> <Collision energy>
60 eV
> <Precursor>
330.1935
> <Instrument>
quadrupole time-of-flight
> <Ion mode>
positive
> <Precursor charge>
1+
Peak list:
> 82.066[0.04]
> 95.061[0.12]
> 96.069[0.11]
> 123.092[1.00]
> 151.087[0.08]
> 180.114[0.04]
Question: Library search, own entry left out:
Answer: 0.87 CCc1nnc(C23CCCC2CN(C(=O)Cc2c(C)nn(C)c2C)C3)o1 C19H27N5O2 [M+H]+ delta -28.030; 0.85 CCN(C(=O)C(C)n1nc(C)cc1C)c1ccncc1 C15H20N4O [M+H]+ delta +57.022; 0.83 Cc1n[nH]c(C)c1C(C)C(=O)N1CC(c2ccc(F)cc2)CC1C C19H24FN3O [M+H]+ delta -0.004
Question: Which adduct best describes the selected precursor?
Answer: [M+H]+
Question: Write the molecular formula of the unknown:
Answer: C17H23N5O2
Question: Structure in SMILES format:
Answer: Cc1nn(C)c(C)c1CC(=O)Nc1ccc(N2CCOCC2)cn1
